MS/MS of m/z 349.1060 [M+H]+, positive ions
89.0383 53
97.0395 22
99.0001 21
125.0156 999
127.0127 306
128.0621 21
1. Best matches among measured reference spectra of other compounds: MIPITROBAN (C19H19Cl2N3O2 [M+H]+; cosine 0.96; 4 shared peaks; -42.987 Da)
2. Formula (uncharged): C16H17ClN4O3
3. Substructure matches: carboxylic acid; amide; benzene ring; aryl chloride
4. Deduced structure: O=C(Cn1cc(C(=O)O)nn1)NC1(c2cccc(Cl)c2)CCCC1
5. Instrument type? Bruker timsTOF Pro 2
6. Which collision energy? 60 eV
7. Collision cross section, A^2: 183.0
